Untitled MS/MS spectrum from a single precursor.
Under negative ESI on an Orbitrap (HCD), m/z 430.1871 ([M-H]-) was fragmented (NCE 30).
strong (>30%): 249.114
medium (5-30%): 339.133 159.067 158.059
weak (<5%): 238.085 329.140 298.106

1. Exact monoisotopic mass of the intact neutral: 431.1957
2. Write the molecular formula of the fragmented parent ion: C24H24N5O3-
3. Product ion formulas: 339.133 C17H17N5O3-; 238.085 C13H10N4O-
4. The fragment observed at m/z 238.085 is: C13H10N4O-
5. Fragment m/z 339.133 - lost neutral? C7H7
6. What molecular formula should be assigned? C24H25N5O3
7. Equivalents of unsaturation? 15
8. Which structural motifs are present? amide, methoxy, benzene ring, pyrimidine
9. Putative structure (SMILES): n1c(-c2ccccc2)nc2n(Cc3ccccc3)c(C)c(CC(=O)NCCOC)c(=O)n12
10. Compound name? 2-{4-BENZYL-5-METHYL-7-OXO-2-PHENYL-4H,7H-[1,2,4]TRIAZOLO[1,5-A]PYRIMIDIN-6-YL}-N-(2-METHOXYETHYL)ACETAMIDE
